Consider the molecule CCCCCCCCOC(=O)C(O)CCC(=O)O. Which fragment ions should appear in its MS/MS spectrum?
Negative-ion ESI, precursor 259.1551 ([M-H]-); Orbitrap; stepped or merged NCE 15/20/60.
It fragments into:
over 30%: m/z 101.024, 129.019
5 to 30%: m/z 57.034, 85.029, 127.112, 259.154
